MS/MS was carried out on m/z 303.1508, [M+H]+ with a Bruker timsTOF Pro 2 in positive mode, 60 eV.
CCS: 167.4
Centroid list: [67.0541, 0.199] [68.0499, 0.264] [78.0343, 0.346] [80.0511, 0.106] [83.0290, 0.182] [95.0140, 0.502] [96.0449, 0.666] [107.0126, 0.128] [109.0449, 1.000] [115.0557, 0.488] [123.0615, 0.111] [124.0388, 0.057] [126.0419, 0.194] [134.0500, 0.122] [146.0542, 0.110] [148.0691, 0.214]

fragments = 109.0449 C7H6F+; 96.0449 C5H6NO+; 95.0140 C5H3O2+; 78.0343 C5H4N+; 68.0499 C4H6N+
diagnostic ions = 109.0449 = fluorobenzyl
formula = C17H19FN2O2
rdbe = 9
groups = amide, primary amine, benzene ring, pyrrolidine, furan, aryl fluoride
smiles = NCc1cc(C(=O)N2CCCC2Cc2cccc(F)c2)co1
